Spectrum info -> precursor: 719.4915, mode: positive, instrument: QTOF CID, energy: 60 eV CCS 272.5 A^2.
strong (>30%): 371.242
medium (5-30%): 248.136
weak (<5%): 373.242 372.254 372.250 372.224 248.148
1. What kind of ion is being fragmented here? [2M+Na]+
2. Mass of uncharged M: 348.2525
3. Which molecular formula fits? C19H32N4O2
4. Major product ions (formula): 371.242 C19H32N4NaO2+
